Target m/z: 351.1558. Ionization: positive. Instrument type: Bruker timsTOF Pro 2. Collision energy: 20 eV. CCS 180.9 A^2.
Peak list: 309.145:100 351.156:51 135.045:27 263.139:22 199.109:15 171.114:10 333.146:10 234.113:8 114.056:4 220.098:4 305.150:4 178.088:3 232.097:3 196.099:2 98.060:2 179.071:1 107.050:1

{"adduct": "[M+H]+", "formula": "C17H22N2O6", "smiles": "COc1cccc(C(=O)N2CCOC(CN(CC(=O)O)C(C)=O)C2)c1"}
